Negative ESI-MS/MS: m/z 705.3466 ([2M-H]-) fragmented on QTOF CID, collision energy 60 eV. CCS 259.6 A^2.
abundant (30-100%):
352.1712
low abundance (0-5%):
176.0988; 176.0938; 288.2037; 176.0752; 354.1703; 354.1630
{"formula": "C17H27N3O3S", "smiles": "CN(C1CCCCC1)S(=O)(=O)N1CCN(c2cccc(O)c2)CC1"}
